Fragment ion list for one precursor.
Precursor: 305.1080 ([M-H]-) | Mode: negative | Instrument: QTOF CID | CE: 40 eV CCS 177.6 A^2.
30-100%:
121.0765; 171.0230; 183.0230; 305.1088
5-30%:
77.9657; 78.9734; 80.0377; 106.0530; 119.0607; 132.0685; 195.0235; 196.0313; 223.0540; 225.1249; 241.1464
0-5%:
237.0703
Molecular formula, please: C14H18N4O2S. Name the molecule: 4-[3-(1H-pyrazol-5-yl)piperidin-1-yl]benzene-1-sulfonamide. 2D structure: NS(=O)(=O)c1ccc(N2CCCC(c3ccn[nH]3)C2)cc1.
